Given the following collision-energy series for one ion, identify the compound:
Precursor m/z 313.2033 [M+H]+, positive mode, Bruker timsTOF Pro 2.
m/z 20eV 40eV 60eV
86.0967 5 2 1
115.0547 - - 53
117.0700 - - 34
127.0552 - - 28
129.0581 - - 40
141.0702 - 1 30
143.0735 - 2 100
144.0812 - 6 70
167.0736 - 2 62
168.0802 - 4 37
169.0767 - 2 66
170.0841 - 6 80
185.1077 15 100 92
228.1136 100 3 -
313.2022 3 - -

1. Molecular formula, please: C18H24N4O
2. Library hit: 3-cyclobutyl-1-{[2-(3,5-dimethyl-1H-pyrazol-1-yl)phenyl]methyl}-3-methylurea
3. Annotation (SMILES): Cc1cc(C)n(-c2ccccc2CNC(=O)N(C)C2CCC2)n1
